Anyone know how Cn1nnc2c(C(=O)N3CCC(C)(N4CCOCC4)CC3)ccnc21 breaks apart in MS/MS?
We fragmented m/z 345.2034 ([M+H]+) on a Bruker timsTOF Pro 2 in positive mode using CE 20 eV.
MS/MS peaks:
strong (>30%): 178.073 [C7H8N5O+] 190.073 [C8H8N5O+] 258.136 [C13H16N5O+] 345.204 [C17H25N6O2+]
medium (5-30%): 81.071 [C6H9+] 88.076 [C4H10NO+]
weak (<5%): 100.076 [C5H10NO+] 161.047 [C7H5N4O+]
CCS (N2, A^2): 176.2
